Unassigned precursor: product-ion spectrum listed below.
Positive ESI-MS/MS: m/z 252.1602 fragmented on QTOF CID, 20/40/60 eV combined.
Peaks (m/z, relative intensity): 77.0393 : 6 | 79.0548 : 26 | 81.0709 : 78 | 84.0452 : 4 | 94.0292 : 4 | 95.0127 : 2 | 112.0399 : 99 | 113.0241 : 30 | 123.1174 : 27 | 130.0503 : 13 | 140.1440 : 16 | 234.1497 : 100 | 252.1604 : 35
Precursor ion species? [M+H]+. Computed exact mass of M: 251.1521. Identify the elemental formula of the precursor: C14H22NO3+. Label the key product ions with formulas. 234.1497 C14H20NO2+, 112.0399 C5H6NO2+, 81.0709 C6H9+. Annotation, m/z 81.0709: C6H9+. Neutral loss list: H2O (water) to 234.1497. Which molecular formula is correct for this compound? C14H21NO3. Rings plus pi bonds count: 5. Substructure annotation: carboxylic acid, amide. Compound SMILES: O=C(O)C1CC1C(=O)NC1CCCC(C2CC2)C1.
